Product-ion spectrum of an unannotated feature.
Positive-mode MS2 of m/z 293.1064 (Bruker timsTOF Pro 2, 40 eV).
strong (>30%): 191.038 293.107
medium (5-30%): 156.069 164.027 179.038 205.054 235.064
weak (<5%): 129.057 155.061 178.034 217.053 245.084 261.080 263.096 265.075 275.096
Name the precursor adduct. [M+H]+. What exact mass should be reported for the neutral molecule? 292.0979. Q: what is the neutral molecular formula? C15H17ClN2O2. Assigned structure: OCC1CN(c2ccnc3ccc(Cl)cc23)CCC1O.
